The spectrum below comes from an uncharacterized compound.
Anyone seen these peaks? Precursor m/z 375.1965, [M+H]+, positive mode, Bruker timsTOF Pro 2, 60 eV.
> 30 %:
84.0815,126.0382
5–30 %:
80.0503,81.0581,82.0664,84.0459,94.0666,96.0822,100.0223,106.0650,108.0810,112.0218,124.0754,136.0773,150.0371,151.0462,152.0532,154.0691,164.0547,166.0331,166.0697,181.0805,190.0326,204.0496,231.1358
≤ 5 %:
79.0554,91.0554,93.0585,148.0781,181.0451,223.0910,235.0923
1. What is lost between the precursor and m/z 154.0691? C10H15N5O
2. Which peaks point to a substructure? 84.0815 = tetrahydropyridinium (piperidine type)
3. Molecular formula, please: C18H26N6OS
4. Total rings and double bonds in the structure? 9
5. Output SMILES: Cc1csc(C2CCCN(C(=O)c3nnn(C4CCNCC4)c3C)C2)n1
6. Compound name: 3-(4-methyl-1,3-thiazol-2-yl)-1-[5-methyl-1-(piperidin-4-yl)-1H-1,2,3-triazole-4-carbonyl]piperidine
